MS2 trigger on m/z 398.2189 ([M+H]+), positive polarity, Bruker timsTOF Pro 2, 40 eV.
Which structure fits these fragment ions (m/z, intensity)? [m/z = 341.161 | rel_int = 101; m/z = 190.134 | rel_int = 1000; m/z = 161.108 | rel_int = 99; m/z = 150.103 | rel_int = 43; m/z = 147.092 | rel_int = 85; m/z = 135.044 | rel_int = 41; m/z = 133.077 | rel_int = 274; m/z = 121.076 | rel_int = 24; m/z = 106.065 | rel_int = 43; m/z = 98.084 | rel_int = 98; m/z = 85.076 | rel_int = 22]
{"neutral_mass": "397.2114", "precursor_ion": "C21H28N5O3+", "fragments": "341.161 C18H21N4O3+; 190.134 C11H16N3+; 161.108 C10H13N2+; 150.103 C8H12N3+; 147.092 C9H11N2+; 133.077 C8H9N2+; 106.065 C7H8N+; 98.084 C5H10N2+", "diagnostic_ions": "135.044 = methylenedioxybenzyl or methoxybenzoyl", "formula": "C21H27N5O3", "rdbe": "11", "groups": "amide; methoxy; tertiary amine; benzene ring; pyridine; piperazine", "smiles": "COc1cccc(C(=O)NCC(=O)NCc2ccc(N3CCN(C)CC3)nc2)c1", "name": "2-[(3-methoxyphenyl)formamido]-N-{[6-(4-methylpiperazin-1-yl)pyridin-3-yl]methyl}acetamide"}
